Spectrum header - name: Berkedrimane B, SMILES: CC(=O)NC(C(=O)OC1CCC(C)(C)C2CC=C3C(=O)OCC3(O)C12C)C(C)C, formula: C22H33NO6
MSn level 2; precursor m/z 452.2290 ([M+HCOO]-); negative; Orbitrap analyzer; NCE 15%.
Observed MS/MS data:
high, over 30% at m/z 140.072 265.143.
mid, 5 to 30% at m/z 158.082 388.211.
low, up to 5% at m/z 247.133.
